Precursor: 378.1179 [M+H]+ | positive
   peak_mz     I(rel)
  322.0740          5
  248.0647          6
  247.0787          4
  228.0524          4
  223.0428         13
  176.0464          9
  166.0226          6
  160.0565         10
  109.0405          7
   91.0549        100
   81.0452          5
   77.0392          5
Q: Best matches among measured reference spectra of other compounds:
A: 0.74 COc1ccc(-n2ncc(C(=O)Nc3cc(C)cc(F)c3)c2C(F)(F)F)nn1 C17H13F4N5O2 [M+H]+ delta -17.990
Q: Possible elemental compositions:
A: C13H20ClN5O6 (+1.1 ppm), C17H14F3N5O2 (+1.8 ppm), C16H18F3NO6 (+5.3 ppm), C10H24ClN5O6S (-7.8 ppm), C17H19F4NO2S (+8.9 ppm); 117 CHNOPSFCl formulas within 10 ppm
Q: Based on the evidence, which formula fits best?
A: C17H14F3N5O2
Q: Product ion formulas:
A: 322.0740 C16H9FN5O2+, 223.0428 C9H5F2N4O+, 81.0452 C4H5N2+
Q: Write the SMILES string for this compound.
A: COc1ccc(-n2ncc(C(=O)Nc3cccc(C)c3)c2C(F)(F)F)nn1
Q: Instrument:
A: Bruker timsTOF Pro 2
Q: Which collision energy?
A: 60 eV
Q: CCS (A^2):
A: 186.1
